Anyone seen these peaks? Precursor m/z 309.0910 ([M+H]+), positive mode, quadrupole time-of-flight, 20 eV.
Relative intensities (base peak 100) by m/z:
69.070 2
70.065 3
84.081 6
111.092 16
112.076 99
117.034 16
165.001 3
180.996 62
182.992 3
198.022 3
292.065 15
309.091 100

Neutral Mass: 308.0831
Fragments: 292.065 C14H14NO4S+; 180.996 C8H5O3S+; 117.034 C8H5O+; 112.076 C6H10NO+; 111.092 C6H11N2+
Formula: C14H16N2O4S
Groups: lactam; sulfonamide; benzene ring; furan
Smiles: CC1NC(=O)CCC1NS(=O)(=O)c1cccc2ccoc12
Name: N-(2-methyl-6-oxopiperidin-3-yl)-1-benzofuran-7-sulfonamide
